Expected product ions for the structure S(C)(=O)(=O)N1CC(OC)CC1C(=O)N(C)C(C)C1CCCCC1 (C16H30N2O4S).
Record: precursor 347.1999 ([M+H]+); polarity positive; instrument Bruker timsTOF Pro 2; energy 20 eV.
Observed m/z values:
- s [above 30% of base peak]: 205.065	237.091
- m [5-30%]: 100.077 [C5H10NO+]	178.054 [C6H12NO3S+]	315.175 [C15H27N2O3S+]	347.201 [C16H31N2O4S+]
- w [below 5%]: 111.118 [C8H15+]
Ion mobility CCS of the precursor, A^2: 181.2
